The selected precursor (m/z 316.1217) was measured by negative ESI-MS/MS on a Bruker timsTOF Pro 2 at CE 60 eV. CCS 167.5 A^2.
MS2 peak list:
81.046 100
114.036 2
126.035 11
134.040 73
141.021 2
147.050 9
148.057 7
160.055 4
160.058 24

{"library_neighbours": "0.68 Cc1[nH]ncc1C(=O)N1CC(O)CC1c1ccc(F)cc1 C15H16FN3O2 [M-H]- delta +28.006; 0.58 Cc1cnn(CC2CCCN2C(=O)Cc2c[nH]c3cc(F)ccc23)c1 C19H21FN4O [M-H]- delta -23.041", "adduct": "[M-H]-", "neutral_mass": "317.1288", "formula": "C15H16FN5O2", "groups": "carboxylic acid, aniline nitrogen, benzene ring, aryl fluoride", "smiles": "O=C(O)C1Cc2cc(F)ccc2N(Cc2nnnn2C2CC2)C1", "name": "1-[(1-cyclopropyl-1H-1,2,3,4-tetrazol-5-yl)methyl]-6-fluoro-1,2,3,4-tetrahydroquinoline-3-carboxylic acid"}
